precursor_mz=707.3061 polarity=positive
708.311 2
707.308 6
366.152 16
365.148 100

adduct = [2M+Na]+
formula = C19H22N2O4
fragments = 365.148 C19H22N2NaO4+
rdbe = 10
instrument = Bruker timsTOF Pro 2
collision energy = 20 eV
ccs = 261.4
